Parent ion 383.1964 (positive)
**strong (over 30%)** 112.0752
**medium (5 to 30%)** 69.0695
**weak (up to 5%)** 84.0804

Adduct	[M+H]+
Formula	C22H26N2O4
Fragments	112.0752 C6H10NO+; 69.0695 C5H9+
Smiles	O=C(Oc1cccc2c(OC(=O)N3CCCCC3)cccc12)N1CCCCC1
Name	5-[(piperidin-1-ylcarbonyl)oxy]-1-naphthyl piperidine-1-carboxylate
Instrument	Orbitrap ID-X
Collision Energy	NCE 30
